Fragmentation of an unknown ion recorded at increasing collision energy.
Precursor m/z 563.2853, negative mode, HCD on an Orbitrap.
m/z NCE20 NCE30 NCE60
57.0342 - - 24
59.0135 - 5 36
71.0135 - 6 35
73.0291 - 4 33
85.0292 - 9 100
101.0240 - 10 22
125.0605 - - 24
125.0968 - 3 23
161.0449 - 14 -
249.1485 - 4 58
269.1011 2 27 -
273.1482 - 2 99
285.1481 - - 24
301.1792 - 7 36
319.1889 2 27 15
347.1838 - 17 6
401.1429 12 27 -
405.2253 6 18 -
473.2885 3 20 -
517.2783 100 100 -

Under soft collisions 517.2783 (C29H41O8-) leads; under hard collisions 85.0292 (C4H5O2-) leads.
1. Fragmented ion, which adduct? [M+HCOO]-
2. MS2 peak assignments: 517.2783 C29H41O8-; 473.2885 C28H41O6-; 405.2253 C23H33O6-; 347.1838 C20H27O5-; 319.1889 C19H27O4-; 301.1792 C19H25O3-; 285.1481 C18H21O3-; 273.1482 C17H21O3-
3. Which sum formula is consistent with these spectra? C29H42O8
4. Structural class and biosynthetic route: Terpenoids > Steroids > Ecdysteroids
5. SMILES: CC1OC(=O)C(C)C1CC(=O)C(C)(O)C1CCC2(O)C3=CC(=O)C4CC(O)C(O)CC4(C)C3CCC12C
6. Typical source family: Lamiaceae
